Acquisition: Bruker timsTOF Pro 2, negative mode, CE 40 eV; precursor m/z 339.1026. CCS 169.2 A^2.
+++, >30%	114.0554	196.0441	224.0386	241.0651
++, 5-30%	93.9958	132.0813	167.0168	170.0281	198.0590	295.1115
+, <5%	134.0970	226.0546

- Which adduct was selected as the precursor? [M-H]-
- What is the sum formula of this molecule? C15H20N2O5S
- Resolved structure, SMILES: CNS(=O)(=O)c1ccc(CCC(=O)N2CCC(C(=O)O)C2)cc1
